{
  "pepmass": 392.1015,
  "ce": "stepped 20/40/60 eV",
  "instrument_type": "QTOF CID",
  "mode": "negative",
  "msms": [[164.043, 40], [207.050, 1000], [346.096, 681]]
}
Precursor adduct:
[M+HCOO]-
Which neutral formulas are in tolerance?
C13H16F3N5OS (+1.5 ppm), C9H20Cl2FN7O2 (-1.9 ppm), C10H18ClN9OS (-3.0 ppm); 79 CHNOPSFCl formulas within 10 ppm
Empirical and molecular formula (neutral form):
C13H16F3N5OS
Sum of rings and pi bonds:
7
Suggested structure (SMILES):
CCc1cnc(CCNC(=O)Nc2cnn(CC(F)(F)F)c2)s1
State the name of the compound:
3-[2-(5-ethyl-1,3-thiazol-2-yl)ethyl]-1-[1-(2,2,2-trifluoroethyl)-1H-pyrazol-4-yl]urea
